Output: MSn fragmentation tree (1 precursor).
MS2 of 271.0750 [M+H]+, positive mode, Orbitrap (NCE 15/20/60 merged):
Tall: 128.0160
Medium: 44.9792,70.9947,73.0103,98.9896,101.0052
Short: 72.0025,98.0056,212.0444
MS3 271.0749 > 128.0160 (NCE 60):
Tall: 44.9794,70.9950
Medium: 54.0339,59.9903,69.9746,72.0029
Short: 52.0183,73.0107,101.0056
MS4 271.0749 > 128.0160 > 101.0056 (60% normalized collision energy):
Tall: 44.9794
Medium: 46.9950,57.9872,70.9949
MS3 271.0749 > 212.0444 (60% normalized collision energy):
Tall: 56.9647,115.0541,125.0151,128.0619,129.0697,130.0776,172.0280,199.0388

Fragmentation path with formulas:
C11H15N2O4S+ -(C6H9NO3)-> C5H6NOS+ -(CHN)-> C4H5OS+
What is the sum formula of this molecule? C11H14N2O4S. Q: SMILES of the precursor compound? COc1nscc1CN(C)C(=O)C1(C(=O)O)CC1.
